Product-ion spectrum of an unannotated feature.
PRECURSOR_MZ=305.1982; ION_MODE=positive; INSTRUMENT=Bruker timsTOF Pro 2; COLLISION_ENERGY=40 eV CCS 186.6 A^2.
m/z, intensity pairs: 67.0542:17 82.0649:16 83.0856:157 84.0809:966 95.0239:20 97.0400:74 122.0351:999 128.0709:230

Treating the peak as [M+H]+ leaves a neutral of 305.1982 - 1.0073 = 304.1909 Da.
10 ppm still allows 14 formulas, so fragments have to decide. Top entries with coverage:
C14H29N2O3P -2.2 ppm, 99%
C15H29ClN2O2 -2.7 ppm, 96%
C16H24N4O2 +3.3 ppm, 100%
C11H25ClN8 +6.1 ppm, 91%
Final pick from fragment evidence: C16H24N4O2, at +3.3 ppm, RDBE 7.
Product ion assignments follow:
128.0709 C6H10NO2+, loss of C10H15N3
122.0351 C5H4N3O+, loss of C11H21NO
97.0400 C4H5N2O+, loss of C12H20N2O
84.0809 C5H10N+, loss of C11H15N3O2; tetrahydropyridinium (piperidine type)
83.0856 C6H11+, loss of C10H14N4O2
Cleavage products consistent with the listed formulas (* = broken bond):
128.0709 *OC1CCN(C(*)=O)CC1
122.0351 *C(=O)Nc1ccncn1
84.0809 *C1CCN(*)CC1
83.0856 *CC1CCCC1
The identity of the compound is O=C(Nc1ccncn1)N1CCC(OCC2CCCC2)CC1, formula C16H24N4O2.
